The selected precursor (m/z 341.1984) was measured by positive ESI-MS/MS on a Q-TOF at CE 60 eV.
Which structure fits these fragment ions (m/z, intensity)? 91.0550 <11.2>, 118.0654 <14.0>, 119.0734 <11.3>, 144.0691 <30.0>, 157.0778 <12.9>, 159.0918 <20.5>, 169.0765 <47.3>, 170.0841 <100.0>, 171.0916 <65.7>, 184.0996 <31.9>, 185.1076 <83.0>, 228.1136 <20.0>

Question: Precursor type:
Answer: [M+H]+
Question: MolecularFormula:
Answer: C19H24N4O2
Question: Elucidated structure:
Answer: n1(C)c(C2CC2)nc2cc(CNC(=O)C3(C(=O)N(C)C)CC3)ccc21
